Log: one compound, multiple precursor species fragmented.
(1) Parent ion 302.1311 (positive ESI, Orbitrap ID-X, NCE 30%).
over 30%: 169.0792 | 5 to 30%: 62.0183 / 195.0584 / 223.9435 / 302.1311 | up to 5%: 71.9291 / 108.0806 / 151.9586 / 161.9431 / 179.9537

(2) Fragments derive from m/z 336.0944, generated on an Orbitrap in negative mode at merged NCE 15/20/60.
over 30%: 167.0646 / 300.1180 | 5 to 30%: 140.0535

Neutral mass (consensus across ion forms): 301.1238 from 302.1311 as [M+H]+; 301.1250 from 336.0944 as [M+Cl]-
FORMULA	C16H19N3OS
FRAGMENTS	from the [M+Cl]- precursor, 300.1180 C16H18N3OS-, 167.0646 C8H11N2S-, 140.0535 C7H10NS-
SMILES	Cc1ccc(NC(=O)Nc2nc3c(s2)CC(C)CC3)cc1
